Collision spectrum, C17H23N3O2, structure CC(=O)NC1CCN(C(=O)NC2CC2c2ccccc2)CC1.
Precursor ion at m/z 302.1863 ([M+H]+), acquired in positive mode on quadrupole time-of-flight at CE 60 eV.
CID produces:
'142.068' '30' | '142.062' '23' | '127.087' '351' [C6H11N2O+] | '117.072' '264' [C9H9+] | '116.061' '47' [C9H8+] | '116.050' '82' [C8H6N+] | '115.054' '470' [C9H7+] | '110.061' '121' [C6H8NO+] | '99.056' '1000' [C4H7N2O+] | '98.061' '48' [C5H8NO+] | '91.055' '273' [C7H7+] | '89.040' '27' [C7H5+] | '84.080' '533' [C5H10N+] | '82.065' '141' [C5H8N+] | '80.049' '22' [C5H6N+] | '73.063' '22' | '70.065' '20' [C4H8N+] | '67.054' '378' [C5H7+] | '65.038' '43' [C5H5+]
